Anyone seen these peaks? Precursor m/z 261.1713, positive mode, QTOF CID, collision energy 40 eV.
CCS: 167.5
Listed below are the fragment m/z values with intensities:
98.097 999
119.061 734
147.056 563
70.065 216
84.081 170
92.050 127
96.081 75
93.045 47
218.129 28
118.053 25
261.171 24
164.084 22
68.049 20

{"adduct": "[M+H]+", "formula": "C14H20N4O", "smiles": "CN1CCCC1CNC(=O)c1cnc(C2CC2)nc1"}
